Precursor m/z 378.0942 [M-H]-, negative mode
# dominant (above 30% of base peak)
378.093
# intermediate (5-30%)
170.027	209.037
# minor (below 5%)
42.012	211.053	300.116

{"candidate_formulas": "C12H28Cl2N3O2PS (-0.6 ppm), C17H21N3O3S2 (-2.5 ppm), C15H20F3N3OS2 (+3.9 ppm); 66 CHNOPSFCl formulas within 5 ppm", "formula": "C17H21N3O3S2", "smiles": "CCCc1cc(C(=O)NN=C(C)c2ccc(NS(C)(=O)=O)cc2)cs1", "instrument": "Orbitrap ID-X", "collision_energy": "NCE 20%"}
